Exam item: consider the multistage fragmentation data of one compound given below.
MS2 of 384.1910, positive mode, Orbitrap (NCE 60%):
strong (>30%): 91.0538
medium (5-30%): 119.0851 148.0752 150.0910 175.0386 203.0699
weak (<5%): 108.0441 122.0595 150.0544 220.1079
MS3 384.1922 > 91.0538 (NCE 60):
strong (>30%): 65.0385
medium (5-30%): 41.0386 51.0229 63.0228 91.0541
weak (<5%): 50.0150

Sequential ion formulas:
C21H26N3O4+ -(C14H19N3O4)-> C7H7+
Question: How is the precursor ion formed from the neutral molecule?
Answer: [M+NH4]+
Question: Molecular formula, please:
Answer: C21H22N2O4
Question: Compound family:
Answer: Benzene and substituted derivatives / Anilides
Question: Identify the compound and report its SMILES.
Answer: CCOc1ccc2oc(C)c(C(=O)Nc3ccc(N(C)C(C)=O)cc3)c2c1
Question: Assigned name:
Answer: 5-ETHOXY-2-METHYL-N-[4-(N-METHYLACETAMIDO)PHENYL]-1-BENZOFURAN-3-CARBOXAMIDE
